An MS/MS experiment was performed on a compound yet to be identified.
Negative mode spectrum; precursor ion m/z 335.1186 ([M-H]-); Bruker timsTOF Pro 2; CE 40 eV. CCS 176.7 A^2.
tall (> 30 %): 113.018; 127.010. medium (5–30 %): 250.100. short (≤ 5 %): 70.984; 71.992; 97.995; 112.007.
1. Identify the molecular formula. C15H20N4O3S
2. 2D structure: Cc1nn(C)c(C)c1CC(C)C(=O)NCc1nc(C(=O)O)cs1
